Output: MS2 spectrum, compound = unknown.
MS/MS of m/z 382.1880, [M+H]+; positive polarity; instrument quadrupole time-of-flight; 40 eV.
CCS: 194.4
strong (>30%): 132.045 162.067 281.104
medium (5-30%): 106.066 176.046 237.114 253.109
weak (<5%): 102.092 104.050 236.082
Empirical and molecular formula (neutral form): C20H23N5O3. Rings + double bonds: 12. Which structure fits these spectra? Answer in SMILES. Cn1ncc2c(O)c(C(=O)Nc3ccccc3CN3CCC(O)CC3)cnc21. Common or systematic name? 4-hydroxy-N-{2-[(4-hydroxypiperidin-1-yl)methyl]phenyl}-1-methyl-1H-pyrazolo[3,4-b]pyridine-5-carboxamide.
